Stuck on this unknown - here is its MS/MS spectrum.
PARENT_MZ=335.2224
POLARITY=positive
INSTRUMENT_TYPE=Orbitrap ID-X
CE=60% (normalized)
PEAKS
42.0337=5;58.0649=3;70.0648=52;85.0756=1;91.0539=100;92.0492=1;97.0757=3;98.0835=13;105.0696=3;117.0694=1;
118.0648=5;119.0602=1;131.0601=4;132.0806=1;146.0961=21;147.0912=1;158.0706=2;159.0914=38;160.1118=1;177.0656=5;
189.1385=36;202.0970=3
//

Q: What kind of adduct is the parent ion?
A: [M+H]+
Q: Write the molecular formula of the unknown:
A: C21H26N4
Q: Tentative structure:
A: CCn1c(CN2CCN(Cc3ccccc3)CC2)nc2ccccc21
Q: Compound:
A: 2-[(4-benzylpiperazin-1-yl)methyl]-1-ethylbenzimidazole
